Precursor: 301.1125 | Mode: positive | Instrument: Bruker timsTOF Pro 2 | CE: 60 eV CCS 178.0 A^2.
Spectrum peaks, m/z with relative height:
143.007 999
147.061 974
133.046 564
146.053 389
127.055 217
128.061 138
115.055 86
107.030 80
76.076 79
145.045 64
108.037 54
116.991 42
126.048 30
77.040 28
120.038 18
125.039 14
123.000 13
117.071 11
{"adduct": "[M+H]+", "formula": "C14H18ClFN2O2", "smiles": "CN(CCO)C(=O)NC1CC(c2ccc(F)c(Cl)c2)C1"}
